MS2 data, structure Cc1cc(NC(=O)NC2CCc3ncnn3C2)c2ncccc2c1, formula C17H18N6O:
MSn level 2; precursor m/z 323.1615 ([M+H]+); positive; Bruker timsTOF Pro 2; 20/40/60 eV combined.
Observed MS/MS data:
mz | 117.0575 | 122.0718 | 142.0653 | 144.0686 | 157.0765 | 159.0922 | 165.0775 | 185.0712 | 323.1618
Intensity | 2 | 2 | 2 | 21 | 3 | 100 | 8 | 21 | 5
ion | - | C6H8N3+ | C10H8N+ | C9H8N2+ | C10H9N2+ | C10H11N2+ | C7H9N4O+ | C11H9N2O+ | C17H19N6O+
